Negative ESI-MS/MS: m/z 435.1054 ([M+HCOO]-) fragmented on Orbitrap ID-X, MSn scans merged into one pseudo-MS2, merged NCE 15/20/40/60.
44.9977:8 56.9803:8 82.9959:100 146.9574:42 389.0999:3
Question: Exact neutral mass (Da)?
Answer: 390.1072
Question: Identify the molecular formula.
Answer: C19H22N2O3S2
Question: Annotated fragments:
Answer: 389.0999 C19H21N2O3S2-, 146.9574 C4H3O2S2-, 82.9959 C4H3S-
Question: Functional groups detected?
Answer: amide; aniline nitrogen; sulfonamide; benzene ring; thiophene
Question: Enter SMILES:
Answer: O=C(Nc1ccc2c(c1)CCCN2S(=O)(=O)c1cccs1)C1CCCC1
